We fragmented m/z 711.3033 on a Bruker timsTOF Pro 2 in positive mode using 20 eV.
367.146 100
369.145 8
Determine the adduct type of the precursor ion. [2M+Na]+. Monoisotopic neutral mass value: 344.1558. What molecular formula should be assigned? C19H24N2O2S. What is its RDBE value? 9.
